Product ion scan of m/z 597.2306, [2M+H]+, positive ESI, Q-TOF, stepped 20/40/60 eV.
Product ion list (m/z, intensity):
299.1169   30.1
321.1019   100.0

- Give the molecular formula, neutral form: C14H16F2N2O3
